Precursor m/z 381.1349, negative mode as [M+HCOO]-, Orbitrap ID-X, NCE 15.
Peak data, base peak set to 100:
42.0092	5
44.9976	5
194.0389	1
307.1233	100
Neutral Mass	336.1368
Precursor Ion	C15H21N6O4S-
Formula	C14H20N6O2S
Rdbe	8
Groups	amide; tertiary amine; morpholine; thiophene
Smiles	Cc1sc(-n2cnnn2)c(C(=O)NCCN2CCOCC2)c1C
